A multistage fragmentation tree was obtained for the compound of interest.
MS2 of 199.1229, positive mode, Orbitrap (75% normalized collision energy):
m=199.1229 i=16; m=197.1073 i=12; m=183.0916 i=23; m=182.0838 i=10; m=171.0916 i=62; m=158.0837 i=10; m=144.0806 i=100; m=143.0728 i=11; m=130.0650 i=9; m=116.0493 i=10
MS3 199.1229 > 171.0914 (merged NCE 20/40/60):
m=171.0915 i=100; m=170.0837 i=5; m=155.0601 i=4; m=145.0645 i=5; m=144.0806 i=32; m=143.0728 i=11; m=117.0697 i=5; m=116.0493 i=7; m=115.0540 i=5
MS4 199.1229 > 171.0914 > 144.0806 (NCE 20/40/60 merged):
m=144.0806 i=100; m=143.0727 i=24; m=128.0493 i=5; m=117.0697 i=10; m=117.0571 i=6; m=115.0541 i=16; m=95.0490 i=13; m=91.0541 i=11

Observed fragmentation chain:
C13H15N2+ -(C2H4)-> C11H11N2+ -(CHN)-> C10H10N+
Selected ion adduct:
[M+H]+
Elemental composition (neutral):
C13H14N2
Common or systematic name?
Tacrine
Compound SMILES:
Nc1c2c(nc3ccccc13)CCCC2
